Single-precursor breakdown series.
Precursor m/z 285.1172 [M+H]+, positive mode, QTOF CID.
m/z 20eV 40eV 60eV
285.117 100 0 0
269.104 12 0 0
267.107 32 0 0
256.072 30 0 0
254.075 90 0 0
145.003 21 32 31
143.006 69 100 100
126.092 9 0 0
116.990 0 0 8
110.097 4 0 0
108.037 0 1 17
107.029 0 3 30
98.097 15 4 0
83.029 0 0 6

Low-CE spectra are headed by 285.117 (C14H19ClFN2O+); high-CE spectra are headed by 143.006 (C7H5ClF+).
Q: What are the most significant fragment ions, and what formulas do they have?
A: 267.107 C14H17ClFN2+, 254.075 C13H14ClFNO+, 143.006 C7H5ClF+, 108.037 C7H5F+, 107.029 C7H4F+, 98.097 C6H12N+
Q: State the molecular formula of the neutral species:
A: C14H18ClFN2O
Q: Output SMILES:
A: CNC(=O)C1CCCC1NCc1ccc(Cl)cc1F
Q: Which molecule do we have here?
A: 2-{[(4-chloro-2-fluorophenyl)methyl]amino}-N-methylcyclopentane-1-carboxamide
